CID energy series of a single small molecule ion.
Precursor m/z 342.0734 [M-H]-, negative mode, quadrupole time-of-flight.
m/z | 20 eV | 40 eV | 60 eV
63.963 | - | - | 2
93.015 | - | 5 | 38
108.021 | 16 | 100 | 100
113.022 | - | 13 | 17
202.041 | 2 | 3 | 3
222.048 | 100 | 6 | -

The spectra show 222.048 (C10H6F2N3O-) as the strongest signal at low energy, with 108.021 (C4H2N3O-) taking its place at high energy.
{"fragments": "222.048 C10H6F2N3O-; 113.022 C6H3F2-; 108.021 C4H2N3O-; 93.015 C6H2F-", "formula": "C14H15F2N3O3S", "smiles": "CCS(=O)(=O)CCn1ccc(NC(=O)c2cc(F)ccc2F)n1"}
